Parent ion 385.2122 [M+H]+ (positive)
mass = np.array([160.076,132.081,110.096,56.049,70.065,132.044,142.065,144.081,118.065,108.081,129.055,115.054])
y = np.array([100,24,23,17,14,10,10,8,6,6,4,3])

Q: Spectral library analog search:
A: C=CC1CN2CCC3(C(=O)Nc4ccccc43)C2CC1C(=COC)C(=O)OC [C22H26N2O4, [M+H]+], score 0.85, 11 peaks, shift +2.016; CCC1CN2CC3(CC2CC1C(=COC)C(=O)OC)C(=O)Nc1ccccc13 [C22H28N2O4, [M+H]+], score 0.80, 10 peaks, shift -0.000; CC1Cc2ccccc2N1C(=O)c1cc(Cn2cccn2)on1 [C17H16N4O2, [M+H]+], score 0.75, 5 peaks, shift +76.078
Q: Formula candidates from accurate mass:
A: C22H28N2O4 (0.0 ppm), C15H34ClN4O3P (-2.0 ppm), C18H32F3O3P (+2.1 ppm), C17H31F3N2O2S (-2.4 ppm); 32 CHNOPSFCl formulas within 5 ppm
Q: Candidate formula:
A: C22H28N2O4
Q: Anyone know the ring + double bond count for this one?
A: 10
Q: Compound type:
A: Organoheterocyclic compounds / Indolizidines
Q: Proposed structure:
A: CCC1CN2CCC3(C(=O)Nc4ccccc43)C2CC1C(=COC)C(=O)OC
Q: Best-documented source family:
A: Rubiaceae
Q: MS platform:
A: Orbitrap ID-X
Q: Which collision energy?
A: NCE 60%
